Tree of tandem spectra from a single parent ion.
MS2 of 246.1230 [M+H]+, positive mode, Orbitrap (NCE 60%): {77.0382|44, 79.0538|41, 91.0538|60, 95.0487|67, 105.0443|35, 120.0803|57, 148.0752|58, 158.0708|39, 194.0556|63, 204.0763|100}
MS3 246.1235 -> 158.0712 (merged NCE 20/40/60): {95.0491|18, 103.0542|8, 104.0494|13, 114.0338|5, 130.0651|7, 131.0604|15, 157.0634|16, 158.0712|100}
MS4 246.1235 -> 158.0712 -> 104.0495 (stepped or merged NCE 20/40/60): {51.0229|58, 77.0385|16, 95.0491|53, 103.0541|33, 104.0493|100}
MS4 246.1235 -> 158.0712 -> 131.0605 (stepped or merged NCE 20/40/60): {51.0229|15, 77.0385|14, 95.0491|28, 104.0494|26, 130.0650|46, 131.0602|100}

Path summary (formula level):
C13H16N3O2+ -(C4H8O2)-> C9H8N3+ -(C2H2N2)-> C7H6N+
C13H16N3O2+ -(C4H8O2)-> C9H8N3+ -(CHN)-> C8H7N2+
- Formula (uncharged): C13H15N3O2
- Write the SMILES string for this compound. CC(C)n1ncc2c(C(=O)O)cc(C3CC3)nc21
